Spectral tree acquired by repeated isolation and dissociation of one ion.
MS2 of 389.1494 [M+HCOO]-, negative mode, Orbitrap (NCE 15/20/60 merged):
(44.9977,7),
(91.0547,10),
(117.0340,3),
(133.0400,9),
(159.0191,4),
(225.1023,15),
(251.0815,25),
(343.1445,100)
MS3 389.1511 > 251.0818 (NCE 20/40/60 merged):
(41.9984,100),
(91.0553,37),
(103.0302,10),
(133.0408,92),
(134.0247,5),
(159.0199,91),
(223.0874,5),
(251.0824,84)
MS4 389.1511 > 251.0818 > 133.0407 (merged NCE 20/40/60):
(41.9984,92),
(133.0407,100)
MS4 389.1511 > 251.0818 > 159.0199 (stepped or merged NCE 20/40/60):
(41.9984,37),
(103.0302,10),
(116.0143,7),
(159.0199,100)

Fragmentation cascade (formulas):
C23H21N2O4- -(C8H10O2)-> C15H11N2O2- -(C8H6O)-> C7H5N2O-
C23H21N2O4- -(C8H10O2)-> C15H11N2O2- -(C7H8)-> C8H3N2O2-
- Which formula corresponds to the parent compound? C22H20N2O2
- Structure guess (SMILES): Cc1ccccc1C(=O)Nc1cccc(NC(=O)Cc2ccccc2)c1
